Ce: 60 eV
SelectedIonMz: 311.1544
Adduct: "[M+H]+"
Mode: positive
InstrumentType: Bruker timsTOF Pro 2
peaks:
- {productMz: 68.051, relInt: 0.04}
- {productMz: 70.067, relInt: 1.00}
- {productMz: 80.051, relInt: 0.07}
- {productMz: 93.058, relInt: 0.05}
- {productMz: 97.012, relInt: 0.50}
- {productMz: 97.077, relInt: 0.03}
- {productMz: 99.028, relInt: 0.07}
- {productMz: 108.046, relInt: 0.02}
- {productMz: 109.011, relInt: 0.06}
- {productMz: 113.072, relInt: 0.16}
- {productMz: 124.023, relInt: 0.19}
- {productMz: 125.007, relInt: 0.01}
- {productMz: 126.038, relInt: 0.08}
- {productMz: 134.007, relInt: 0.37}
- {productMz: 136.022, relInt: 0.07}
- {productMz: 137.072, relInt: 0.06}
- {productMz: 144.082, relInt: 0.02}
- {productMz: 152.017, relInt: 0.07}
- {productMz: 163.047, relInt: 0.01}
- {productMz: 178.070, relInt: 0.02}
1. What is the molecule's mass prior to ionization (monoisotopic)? 310.1463
2. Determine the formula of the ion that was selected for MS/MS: C14H23N4O2S+
3. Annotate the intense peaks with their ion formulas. 134.007 C7H4NS+; 126.038 C6H8NS+; 124.023 C6H6NS+; 113.072 C5H9N2O+; 99.028 C5H7S+; 97.012 C5H5S+; 80.051 C5H6N+; 70.067 C4H8N+
4. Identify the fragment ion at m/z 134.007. C7H4NS+
5. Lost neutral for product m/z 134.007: C7H19N3O2
6. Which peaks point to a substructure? 70.067 = pyrrolinium (proline/pyrrolidine immonium)
7. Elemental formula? C14H22N4O2S
8. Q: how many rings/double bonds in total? 6
9. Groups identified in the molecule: amide, tertiary amine, urea, pyrrolidine, thiophene
10. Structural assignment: CN(C)C(CNC(=O)N1CCCC1C(N)=O)c1cccs1
